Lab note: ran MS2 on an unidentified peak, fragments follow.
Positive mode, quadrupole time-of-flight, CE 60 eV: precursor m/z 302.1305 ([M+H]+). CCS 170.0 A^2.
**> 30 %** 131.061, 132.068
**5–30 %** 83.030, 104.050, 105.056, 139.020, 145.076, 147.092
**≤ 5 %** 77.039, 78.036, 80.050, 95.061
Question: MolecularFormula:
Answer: C16H16FN3O2
Question: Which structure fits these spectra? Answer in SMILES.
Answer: Cc1ccnc(C(NC(=O)c2c(O)cccc2F)C2CC2)n1
Question: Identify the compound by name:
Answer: N-[cyclopropyl(4-methylpyrimidin-2-yl)methyl]-2-fluoro-6-hydroxybenzamide
